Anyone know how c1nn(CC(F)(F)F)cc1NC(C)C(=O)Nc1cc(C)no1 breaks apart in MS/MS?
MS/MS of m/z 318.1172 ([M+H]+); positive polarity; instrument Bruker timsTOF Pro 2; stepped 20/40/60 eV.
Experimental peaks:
  192.0744,999
  99.0555,378
  110.0218,110
  83.0727,53
  82.0532,46
  138.0531,35
  148.0376,33
  109.0633,30
  122.0737,29
  83.0620,27
  108.0545,26
Ion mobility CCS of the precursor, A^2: 169.4
